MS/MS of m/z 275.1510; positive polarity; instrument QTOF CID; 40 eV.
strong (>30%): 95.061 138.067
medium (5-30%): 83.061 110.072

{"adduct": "[M+H]+", "formula": "C14H18N4O2", "smiles": "Cn1nccc1CNC(=O)NCCOc1ccccc1"}
